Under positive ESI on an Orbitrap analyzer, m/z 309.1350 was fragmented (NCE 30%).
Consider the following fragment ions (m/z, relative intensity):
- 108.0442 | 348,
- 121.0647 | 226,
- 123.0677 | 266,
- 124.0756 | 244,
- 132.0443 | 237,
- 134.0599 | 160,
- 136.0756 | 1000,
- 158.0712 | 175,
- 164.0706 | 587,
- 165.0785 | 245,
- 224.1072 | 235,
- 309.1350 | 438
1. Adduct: [M+H]+
2. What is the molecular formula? C17H16N4O2
3. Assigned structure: COc1ccccc1NC(=O)Cn1cc(-c2ccccc2)nn1
